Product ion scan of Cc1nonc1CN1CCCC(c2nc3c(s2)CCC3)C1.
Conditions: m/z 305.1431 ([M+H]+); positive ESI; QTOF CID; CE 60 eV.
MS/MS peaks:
83.061 12
96.082 7
99.027 9
138.038 19
152.054 100
163.046 7
178.069 21
221.112 11
